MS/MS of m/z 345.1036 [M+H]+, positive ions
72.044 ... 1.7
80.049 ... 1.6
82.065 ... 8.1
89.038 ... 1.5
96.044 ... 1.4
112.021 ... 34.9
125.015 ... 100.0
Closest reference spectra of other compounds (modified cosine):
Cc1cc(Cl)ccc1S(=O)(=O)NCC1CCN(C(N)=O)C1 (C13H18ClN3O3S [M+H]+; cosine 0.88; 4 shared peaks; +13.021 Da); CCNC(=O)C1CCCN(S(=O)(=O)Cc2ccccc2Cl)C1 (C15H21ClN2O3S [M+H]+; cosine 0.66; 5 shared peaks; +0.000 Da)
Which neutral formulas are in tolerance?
C15H21ClN2O3S (+0.5 ppm), C12H16N4O8 (-1.4 ppm), C19H18FO3P (-4.2 ppm); 46 CHNOPSFCl formulas within 5 ppm
Chemical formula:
C15H21ClN2O3S
Composition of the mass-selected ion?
C15H22ClN2O3S+
Annotate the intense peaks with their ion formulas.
125.015 C7H6Cl+, 112.021 C5H6NS+, 82.065 C5H8N+
Signature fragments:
125.015 = chlorobenzyl
Enter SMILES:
CN(C)C(=O)C1CCN(S(=O)(=O)Cc2ccc(Cl)cc2)CC1
MS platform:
Orbitrap ID-X
Which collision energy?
NCE 60
